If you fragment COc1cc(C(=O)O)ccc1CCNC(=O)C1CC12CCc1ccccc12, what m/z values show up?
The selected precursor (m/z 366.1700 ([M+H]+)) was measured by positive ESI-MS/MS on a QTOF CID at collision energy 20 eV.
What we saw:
Tall (over 30%):
171.081 / 366.171
Medium (5 to 30%):
143.086 / 149.060 / 153.071 / 161.060 / 178.087 / 179.071 / 196.098 / 348.160
Short (up to 5%):
128.062
Ion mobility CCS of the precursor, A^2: 185.9
